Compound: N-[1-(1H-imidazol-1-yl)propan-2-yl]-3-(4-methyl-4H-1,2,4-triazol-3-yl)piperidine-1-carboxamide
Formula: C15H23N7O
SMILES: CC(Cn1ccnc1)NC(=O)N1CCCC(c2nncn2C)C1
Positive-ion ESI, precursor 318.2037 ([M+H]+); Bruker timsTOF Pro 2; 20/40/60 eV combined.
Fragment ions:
{95.060, 27} (C5H7N2+)
{98.071, 39} (C4H8N3+)
{110.071, 51} (C5H8N3+)
{122.071, 38} (C6H8N3+)
{134.071, 59} (C7H8N3+)
{135.078, 65}
{136.086, 46} (C7H10N3+)
{137.095, 27}
{138.103, 102} (C7H12N3+)
{150.103, 968} (C8H12N3+)
{152.082, 52} (C7H10N3O+)
{167.129, 170} (C8H15N4+)
{192.125, 228} (C9H14N5+)
{193.109, 166} (C9H13N4O+)
{250.167, 1000} (C12H20N5O+)
{318.204, 470} (C15H24N7O+)
Collision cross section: 168.1
